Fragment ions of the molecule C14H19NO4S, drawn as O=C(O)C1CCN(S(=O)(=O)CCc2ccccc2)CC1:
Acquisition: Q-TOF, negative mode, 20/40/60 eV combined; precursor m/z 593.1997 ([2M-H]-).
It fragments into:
m_z=128.0714; height=18; assignment=C6H10NO2-
m_z=148.0435; height=7; assignment=C5H10NO2S-
m_z=167.0171; height=2; assignment=C8H7O2S-
m_z=296.0973; height=100; assignment=C14H18NO4S-
